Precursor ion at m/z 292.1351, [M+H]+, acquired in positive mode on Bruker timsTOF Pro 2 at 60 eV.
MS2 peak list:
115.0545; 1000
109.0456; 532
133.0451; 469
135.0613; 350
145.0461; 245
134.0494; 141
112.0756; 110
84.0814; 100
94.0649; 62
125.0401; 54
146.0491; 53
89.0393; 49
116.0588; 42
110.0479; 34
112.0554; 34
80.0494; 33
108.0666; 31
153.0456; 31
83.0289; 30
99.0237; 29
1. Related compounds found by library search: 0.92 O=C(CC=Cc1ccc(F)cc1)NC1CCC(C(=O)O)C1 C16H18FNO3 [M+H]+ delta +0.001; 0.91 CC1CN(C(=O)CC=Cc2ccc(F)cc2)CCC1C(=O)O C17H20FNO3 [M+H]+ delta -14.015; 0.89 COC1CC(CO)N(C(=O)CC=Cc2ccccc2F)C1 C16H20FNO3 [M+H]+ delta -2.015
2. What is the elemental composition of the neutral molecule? C16H18FNO3
3. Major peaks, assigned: 145.0461 C10H6F+, 135.0613 C9H8F+, 133.0451 C9H6F+, 115.0545 C9H7+, 112.0756 C6H10NO+, 109.0456 C7H6F+, 94.0649 C6H8N+, 84.0814 C5H10N+
4. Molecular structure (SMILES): O=C(O)C1CCN(C(=O)CC=Cc2cccc(F)c2)CC1
